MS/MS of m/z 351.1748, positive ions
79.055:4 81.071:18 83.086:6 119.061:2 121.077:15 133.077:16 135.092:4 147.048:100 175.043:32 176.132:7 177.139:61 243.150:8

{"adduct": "[M+H]+", "neutral_mass": "350.1664", "formula": "C18H26N2O3S", "precursor_ion": "C18H27N2O3S+", "fragments": "177.139 C11H17N2+, 175.043 C7H11O3S+, 147.048 C6H11O2S+", "smiles": "CC(C)C1CN(C(=O)CC2CCCS(=O)(=O)C2)c2ccccc2N1", "instrument": "Bruker timsTOF Pro 2", "collision_energy": "40 eV", "ccs": "177.6"}
